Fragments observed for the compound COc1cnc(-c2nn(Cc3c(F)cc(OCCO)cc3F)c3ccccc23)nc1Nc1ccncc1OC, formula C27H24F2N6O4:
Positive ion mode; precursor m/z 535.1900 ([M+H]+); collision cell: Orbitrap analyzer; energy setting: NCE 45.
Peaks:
strong (>30%): 143.030 [C7H5F2O+]
medium (5-30%): 187.057 [C9H9F2O2+] 81.070
weak (<5%): 294.124
